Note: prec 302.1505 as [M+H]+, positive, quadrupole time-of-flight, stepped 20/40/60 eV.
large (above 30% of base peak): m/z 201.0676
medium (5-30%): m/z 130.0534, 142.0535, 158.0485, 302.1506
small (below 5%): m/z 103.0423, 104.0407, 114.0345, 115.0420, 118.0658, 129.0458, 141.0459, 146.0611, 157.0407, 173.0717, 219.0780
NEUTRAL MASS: 301.1426
CANDIDATE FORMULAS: C9H25ClN5O2P (-0.7 ppm), C13H20FN3O4 (-1.9 ppm), C16H19N3O3 (+1.9 ppm), C10H20N7O2P (+5.4 ppm), C13H23N3O3S (-9.3 ppm); 30 CHNOPSFCl formulas within 10 ppm
FORMULA: C16H19N3O3
RDBE: 9
SMILES: COc1ccc(-n2ccc(C(=O)N3CCOCC3C)n2)cc1
NAME: (3S)-4-[1-(4-methoxyphenyl)-1H-pyrazole-3-carbonyl]-3-methylmorpholine
